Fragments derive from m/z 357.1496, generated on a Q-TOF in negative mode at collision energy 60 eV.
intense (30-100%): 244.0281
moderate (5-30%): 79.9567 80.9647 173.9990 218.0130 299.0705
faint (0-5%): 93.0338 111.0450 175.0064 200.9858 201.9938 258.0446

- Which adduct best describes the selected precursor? [M-H]-
- Elemental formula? C16H26N2O5S
- Structure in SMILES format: CCCCN1CCC(NS(=O)(=O)c2c(C)oc(C)c2C(=O)O)CC1
